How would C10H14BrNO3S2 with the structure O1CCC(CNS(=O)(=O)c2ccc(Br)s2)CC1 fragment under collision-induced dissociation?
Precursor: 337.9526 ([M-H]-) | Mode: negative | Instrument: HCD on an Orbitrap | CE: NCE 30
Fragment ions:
mzs <- c(337.9520, 258.0255, 94.9830, 80.9799, 78.9183, 64.9697)
intensities <- c(22, 100, 9, 13, 11, 2)
assignment <- c("C10H13BrNO3S2-", "C10H12NO3S2-", NA, "C4HS-", "Br-", "HO2S-")
